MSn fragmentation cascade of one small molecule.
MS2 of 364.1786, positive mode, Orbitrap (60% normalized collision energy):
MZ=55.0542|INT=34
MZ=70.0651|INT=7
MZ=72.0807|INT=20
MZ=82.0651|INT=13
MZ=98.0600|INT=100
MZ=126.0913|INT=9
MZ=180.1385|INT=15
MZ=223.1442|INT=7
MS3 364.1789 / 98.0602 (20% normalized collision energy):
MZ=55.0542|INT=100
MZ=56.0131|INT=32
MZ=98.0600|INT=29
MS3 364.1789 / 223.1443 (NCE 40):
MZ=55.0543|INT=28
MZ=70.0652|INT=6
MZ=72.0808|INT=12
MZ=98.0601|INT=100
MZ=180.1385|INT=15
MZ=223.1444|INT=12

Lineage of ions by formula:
C19H27ClN3O2+, minus C14H19ClN2O gives C5H8NO+
C19H27ClN3O2+, minus C7H8ClN gives C12H19N2O2+
adduct: [M+H]+
formula: C19H26ClN3O2
smiles: Cc1ccc(Cl)cc1NC(=O)N1CCC(CC(=O)N2CCCC2)CC1
name: N-(5-CHLORO-2-METHYLPHENYL)-4-[2-OXO-2-(PYRROLIDIN-1-YL)ETHYL]PIPERIDINE-1-CARBOXAMIDE
